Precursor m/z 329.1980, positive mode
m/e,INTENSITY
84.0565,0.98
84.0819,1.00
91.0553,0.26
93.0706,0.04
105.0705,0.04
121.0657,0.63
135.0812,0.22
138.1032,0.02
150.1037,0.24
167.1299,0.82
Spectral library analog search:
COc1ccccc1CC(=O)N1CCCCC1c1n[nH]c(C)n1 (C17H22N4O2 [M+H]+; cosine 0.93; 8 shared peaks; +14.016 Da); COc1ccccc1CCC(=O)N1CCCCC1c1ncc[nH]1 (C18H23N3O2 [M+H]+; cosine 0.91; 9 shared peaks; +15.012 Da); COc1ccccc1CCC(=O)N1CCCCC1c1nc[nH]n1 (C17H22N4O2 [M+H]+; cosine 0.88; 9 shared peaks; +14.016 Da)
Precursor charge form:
[M+H]+
What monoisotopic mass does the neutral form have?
328.1899
Elemental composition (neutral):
C18H24N4O2
Note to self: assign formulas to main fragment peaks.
167.1299 C8H15N4+; 150.1037 C8H12N3+; 135.0812 C9H11O+; 121.0657 C8H9O+; 93.0706 C7H9+; 91.0553 C7H7+; 84.0819 C5H10N+; 84.0565 C3H6N3+
Structure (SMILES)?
COc1ccccc1CCC(=O)N1CCCCC1c1n[nH]c(C)n1
Which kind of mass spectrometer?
Bruker timsTOF Pro 2
Collision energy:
40 eV
Collision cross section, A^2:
174.7
